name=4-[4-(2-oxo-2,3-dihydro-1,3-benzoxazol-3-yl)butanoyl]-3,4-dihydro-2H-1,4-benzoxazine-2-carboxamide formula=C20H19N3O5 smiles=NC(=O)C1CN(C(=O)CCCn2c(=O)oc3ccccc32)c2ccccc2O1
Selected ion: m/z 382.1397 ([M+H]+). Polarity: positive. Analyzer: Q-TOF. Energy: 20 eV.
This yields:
(176.0709,11%) "C10H10NO2+"
(179.0817,7%) "C9H11N2O2+"
(204.0662,100%) "C11H10NO3+"
(382.1399,5%) "C20H20N3O5+"
